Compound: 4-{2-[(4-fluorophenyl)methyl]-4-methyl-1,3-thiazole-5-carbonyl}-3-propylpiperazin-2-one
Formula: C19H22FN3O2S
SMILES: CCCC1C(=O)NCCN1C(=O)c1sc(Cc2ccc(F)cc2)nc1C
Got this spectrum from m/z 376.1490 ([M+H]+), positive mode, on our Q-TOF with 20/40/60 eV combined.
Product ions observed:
70.9951(4%)
72.0029(3%)
87.0555(3%)
109.0451(27%)
112.0219(24%)
136.0561(3%)
141.1028(4%)
153.0173(4%)
162.0718(3%)
206.0442(10%)
207.0509(6%)
208.0556(4%)
234.0391(40%)
236.0382(3%)
277.0813(22%)
348.1534(5%)
376.1496(100%)
Collision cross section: 191.0
